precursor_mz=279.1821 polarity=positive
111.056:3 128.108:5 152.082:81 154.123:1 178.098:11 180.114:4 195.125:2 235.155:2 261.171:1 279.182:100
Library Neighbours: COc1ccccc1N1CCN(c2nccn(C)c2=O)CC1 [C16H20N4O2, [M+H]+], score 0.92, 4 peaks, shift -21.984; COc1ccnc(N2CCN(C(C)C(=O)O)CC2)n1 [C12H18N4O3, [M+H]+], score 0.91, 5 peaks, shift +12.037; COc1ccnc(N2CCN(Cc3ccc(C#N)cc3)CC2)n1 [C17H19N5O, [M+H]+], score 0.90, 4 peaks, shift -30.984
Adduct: [M+H]+
Candidate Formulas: C14H22N4O2 (+2.0 ppm), C12H27N2O3P (-4.0 ppm), C9H23ClN8 (+5.0 ppm), C13H26O6 (+6.8 ppm); 7 CHNOPSFCl formulas within 10 ppm
Formula: C14H22N4O2
Smiles: COc1cc(N2CCN(C3CCCC3O)CC2)ncn1
Name: 2-[4-(6-methoxypyrimidin-4-yl)piperazin-1-yl]cyclopentan-1-ol
Instrument: Bruker timsTOF Pro 2
Collision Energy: 20 eV
Ccs: 167.3
